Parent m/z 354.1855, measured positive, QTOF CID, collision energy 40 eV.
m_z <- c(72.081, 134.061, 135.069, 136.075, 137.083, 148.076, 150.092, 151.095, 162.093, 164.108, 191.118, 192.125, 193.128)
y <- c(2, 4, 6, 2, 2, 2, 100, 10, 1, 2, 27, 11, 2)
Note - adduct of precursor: [M+H]+
What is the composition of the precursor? C17H28N3O3S+
Provide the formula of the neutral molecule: C17H27N3O3S
double_bond_equivalents: 6
Annotated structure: COc1ccccc1N1CCN(S(=O)(=O)N2CCCCCC2)CC1
